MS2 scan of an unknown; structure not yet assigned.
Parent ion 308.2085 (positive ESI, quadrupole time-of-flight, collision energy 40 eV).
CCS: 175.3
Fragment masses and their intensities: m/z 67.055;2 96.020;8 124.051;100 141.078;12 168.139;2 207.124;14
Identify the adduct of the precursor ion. [M+H]+. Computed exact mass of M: 307.2008. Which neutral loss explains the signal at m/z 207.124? C5H11NO. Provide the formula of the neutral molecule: C15H25N5O2. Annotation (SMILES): CCn1ncc(C(=O)NC2CCCC2N2CCC(OC)C2)n1.
